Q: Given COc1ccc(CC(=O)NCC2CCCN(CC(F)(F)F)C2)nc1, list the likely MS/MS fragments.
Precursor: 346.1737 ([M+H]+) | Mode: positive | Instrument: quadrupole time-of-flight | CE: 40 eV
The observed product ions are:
[m=118.029 h=5, m=124.077 h=5, m=126.053 h=9, m=150.056 h=100, m=178.085 h=6, m=180.100 h=9, m=223.106 h=5]
Collision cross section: 178.4
